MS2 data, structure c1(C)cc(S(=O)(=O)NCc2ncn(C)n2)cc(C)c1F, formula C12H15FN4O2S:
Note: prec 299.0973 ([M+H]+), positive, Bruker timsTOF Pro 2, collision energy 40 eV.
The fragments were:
strong (>30%): 123.061 96.056
medium (5-30%): 151.067 111.067 103.055 97.052 77.039 69.045
